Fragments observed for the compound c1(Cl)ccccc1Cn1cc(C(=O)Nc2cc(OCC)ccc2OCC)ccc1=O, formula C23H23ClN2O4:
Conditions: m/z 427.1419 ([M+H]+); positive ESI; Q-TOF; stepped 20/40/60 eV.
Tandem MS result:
> 427.1425 [50] <C23H24ClN2O4+>
> 306.1266 [39]
> 302.1273 [13]
> 246.0327 [15]
> 152.0715 [17] <C8H10NO2+>
> 125.0162 [100] <C7H6Cl+>
> 124.0403 [7] <C6H6NO2+>
> 122.0245 [35] <C6H4NO2+>
Ion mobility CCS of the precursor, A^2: 200.9
